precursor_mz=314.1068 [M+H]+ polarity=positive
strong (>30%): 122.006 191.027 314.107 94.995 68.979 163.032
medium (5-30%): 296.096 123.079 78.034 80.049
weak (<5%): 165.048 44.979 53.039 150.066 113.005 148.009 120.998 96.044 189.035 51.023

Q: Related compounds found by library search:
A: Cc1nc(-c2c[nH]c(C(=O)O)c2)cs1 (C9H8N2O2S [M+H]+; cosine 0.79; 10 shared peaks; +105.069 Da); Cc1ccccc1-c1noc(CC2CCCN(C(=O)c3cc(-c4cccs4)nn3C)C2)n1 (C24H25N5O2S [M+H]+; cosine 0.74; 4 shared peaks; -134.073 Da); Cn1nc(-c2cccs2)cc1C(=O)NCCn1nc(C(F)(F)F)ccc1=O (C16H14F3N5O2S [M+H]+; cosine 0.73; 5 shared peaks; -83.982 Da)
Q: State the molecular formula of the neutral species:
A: C15H15N5OS
Q: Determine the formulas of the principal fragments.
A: 296.096 C15H14N5S+, 191.027 C9H7N2OS+, 165.048 C8H9N2S+, 163.032 C8H7N2S+, 150.066 C7H8N3O+, 148.009 C7H4N2S+, 123.079 C6H9N3+, 78.034 C5H4N+
Q: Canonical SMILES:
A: Cc1cc(CNC(=O)c2cc(-c3cccs3)nn2C)ncn1
Q: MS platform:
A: Orbitrap ID-X, MSn scans merged into one pseudo-MS2
Q: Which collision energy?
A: stepped or merged NCE 20/30/40/60
